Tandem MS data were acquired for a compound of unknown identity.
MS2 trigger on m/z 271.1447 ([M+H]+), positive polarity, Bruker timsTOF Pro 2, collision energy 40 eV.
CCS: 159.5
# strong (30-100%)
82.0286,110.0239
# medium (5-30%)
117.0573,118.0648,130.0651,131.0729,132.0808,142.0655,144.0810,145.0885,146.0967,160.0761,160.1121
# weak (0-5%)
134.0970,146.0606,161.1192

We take [M+H]+, so the intact neutral weighs 271.1447 - 1.0073 = 270.1374 Da.
Only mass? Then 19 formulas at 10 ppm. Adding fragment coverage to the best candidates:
C13H19FN2O3 -2.0 ppm, 80%
C16H18N2O2 +2.2 ppm, 100%
C9H15FN8O +7.9 ppm, 71%
Best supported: C16H18N2O2, mass error +2.2 ppm, RDBE 9.
Fragment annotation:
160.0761 C10H10NO+, loss of C6H9NO
146.0967 C10H12N+, loss of C6H7NO2
145.0885 C10H11N+, loss of C6H8NO2
144.0810 C10H10N+, loss of C6H9NO2
142.0655 C10H8N+, loss of C6H11NO2
132.0808 C9H10N+, loss of C7H9NO2
131.0729 C9H9N+, loss of C7H10NO2
110.0239 C5H4NO2+, loss of C11H15N
82.0286 C4H4NO+, loss of C12H15NO
Give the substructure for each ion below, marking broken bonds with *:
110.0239 *C(=O)c1cc(C)no1
82.0286 *c1cc(C)no1
Result: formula C16H18N2O2, SMILES Cc1cc(C(=O)N2CCC(C)c3cccc(C)c32)on1
